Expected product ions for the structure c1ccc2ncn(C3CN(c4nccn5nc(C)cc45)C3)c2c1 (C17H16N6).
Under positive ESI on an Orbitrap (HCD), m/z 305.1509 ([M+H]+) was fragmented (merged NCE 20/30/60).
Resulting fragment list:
high, over 30% at m/z 187.0977 [C10H11N4+] 305.1505 [C17H17N6+].
mid, 5 to 30% at m/z 80.0494 119.0603 [C7H7N2+] 120.0555 [C6H6N3+] 145.0759 [C9H9N2+] 146.0712 [C8H8N3+] 150.0661 161.0822 [C8H9N4+].
low, up to 5% at m/z 92.0494 105.0446 132.0556 [C7H6N3+] 133.0634 [C7H7N3+] 160.0868 [C9H10N3+] 170.0712 [C10H8N3+] 172.0743 [C9H8N4+].
